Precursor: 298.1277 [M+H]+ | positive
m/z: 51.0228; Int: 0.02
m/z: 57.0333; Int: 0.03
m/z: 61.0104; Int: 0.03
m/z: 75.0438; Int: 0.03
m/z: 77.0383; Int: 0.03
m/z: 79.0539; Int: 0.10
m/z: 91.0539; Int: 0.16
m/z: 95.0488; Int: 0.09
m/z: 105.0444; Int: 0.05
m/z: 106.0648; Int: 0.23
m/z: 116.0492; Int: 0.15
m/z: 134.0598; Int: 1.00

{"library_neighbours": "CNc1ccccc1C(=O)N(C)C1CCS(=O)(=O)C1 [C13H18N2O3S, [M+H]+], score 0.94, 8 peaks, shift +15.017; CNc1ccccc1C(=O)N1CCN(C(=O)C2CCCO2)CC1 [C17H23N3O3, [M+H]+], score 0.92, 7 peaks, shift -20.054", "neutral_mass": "297.1212", "formula": "C14H19NO6", "fragments": "134.0598 C8H8NO+; 116.0492 C8H6N+; 106.0648 C7H8N+; 91.0539 C7H7+; 79.0539 C6H7+", "groups": "ester; alcohol; aniline nitrogen; glycoside; benzene ring", "name": "(3,4,5-trihydroxy-6-methyloxan-2-yl) 2-(methylamino)benzoate", "smiles": "c1(NC)ccccc1C(=O)OC1OC(C)C(O)C(O)C1O", "instrument": "Orbitrap ID-X", "collision_energy": "NCE 60%"}
